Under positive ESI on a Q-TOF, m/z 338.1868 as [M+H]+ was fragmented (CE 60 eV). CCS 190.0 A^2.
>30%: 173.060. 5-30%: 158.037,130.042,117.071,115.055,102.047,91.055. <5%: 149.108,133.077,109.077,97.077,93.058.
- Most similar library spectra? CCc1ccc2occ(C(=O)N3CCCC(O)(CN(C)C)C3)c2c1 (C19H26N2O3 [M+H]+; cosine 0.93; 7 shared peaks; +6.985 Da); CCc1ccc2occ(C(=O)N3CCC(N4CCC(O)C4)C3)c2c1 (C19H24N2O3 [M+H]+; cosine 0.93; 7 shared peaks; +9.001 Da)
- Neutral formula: C20H23N3O2
- formula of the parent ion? C20H24N3O2+
- What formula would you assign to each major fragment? 173.060 C11H9O2+, 130.042 C7H4N3+, 117.071 C9H9+, 115.055 C9H7+, 102.047 C8H6+, 91.055 C7H7+
- Inferred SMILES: CCc1ccc2occ(C(=O)N3CCCC3c3cn(C)nc3C)c2c1
